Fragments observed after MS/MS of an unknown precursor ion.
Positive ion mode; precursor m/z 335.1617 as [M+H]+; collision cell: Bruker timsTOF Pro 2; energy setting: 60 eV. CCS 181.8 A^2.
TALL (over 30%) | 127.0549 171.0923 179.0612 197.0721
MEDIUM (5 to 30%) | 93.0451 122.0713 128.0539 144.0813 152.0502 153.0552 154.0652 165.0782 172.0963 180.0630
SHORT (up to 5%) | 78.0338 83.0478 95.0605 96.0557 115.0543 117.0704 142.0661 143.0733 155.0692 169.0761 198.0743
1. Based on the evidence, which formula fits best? C18H18N6O
2. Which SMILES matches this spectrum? O=C(Nc1cccnc1-c1ccccc1)NC1CCc2ncnn2C1
